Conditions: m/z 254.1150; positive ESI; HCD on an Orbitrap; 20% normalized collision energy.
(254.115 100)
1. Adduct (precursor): [M+H]+
2. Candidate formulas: C12H11N7 (+0.5 ppm), C8H16FN3O5 (+1.3 ppm), C11H15F4NO (-5.0 ppm); 9 CHNOPSFCl formulas within 5 ppm
3. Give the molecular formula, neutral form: C12H11N7
